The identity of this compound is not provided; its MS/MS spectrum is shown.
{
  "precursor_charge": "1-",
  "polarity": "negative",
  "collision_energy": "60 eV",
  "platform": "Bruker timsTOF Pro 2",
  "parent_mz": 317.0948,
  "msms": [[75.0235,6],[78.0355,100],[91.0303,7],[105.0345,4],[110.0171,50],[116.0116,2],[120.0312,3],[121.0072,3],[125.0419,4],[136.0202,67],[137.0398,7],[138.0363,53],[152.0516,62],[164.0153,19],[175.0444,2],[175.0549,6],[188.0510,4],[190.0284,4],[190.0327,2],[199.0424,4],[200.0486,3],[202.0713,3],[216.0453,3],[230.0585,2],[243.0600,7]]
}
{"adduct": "[M-H]-", "fragments": "152.0516 C8H7FNO-; 125.0419 C7H6FO-; 110.0171 C6H3FO-; 105.0345 C7H5O-; 91.0303 C5H3N2-; 75.0235 C6H3-", "formula": "C16H15FN2O4", "smiles": "COc1ccc(C(C)NC(=O)c2cccc(C(=O)O)n2)cc1F"}
